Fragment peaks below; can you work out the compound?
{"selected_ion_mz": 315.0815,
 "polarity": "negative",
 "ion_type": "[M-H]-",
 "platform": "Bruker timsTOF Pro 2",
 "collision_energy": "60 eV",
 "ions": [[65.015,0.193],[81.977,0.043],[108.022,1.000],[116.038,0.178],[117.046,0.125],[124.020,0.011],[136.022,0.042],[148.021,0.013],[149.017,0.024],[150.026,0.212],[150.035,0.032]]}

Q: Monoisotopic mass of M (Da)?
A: 316.0882
Q: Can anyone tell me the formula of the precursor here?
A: C16H15N2O3S-
Q: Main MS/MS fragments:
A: 150.026 C7H6N2S-; 136.022 C7H6NS-; 108.022 C6H4O2-
Q: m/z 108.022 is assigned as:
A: C6H4O2-
Q: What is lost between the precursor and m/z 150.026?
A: C9H9O3
Q: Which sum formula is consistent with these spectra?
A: C16H16N2O3S
Q: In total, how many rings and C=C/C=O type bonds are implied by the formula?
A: 10
Q: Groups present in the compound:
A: amide; methoxy; nitrile; benzene ring; thiophene
Q: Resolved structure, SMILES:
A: COc1ccc(OCC(=O)Nc2sc(C)c(C)c2C#N)cc1
